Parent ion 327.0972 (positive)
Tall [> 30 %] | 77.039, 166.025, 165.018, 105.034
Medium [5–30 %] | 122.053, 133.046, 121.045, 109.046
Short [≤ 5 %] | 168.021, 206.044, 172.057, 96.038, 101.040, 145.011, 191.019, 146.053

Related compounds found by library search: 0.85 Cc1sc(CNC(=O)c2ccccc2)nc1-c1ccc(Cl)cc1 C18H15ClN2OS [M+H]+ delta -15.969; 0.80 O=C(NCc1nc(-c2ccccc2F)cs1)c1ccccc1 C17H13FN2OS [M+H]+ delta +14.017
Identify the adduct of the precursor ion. [M+H]+
Formulas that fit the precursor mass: C9H16ClFN6O4 (-1.9 ppm), C18H15FN2OS (+3.1 ppm), C10H11F5N6O (-4.7 ppm); 79 CHNOPSFCl formulas within 10 ppm
Formula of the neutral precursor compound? C18H15FN2OS
Which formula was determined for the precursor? C18H16FN2OS+
Give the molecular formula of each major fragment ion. 109.046 C7H6F+, 105.034 C7H5O+, 77.039 C6H5+
Any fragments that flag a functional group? 109.046 = fluorobenzyl; 105.034 = benzoyl; 77.039 = phenyl
SMILES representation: Cc1sc(CNC(=O)c2ccccc2)nc1-c1ccc(F)cc1
Which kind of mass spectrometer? Bruker timsTOF Pro 2
Collision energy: 60 eV
Collision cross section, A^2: 177.8
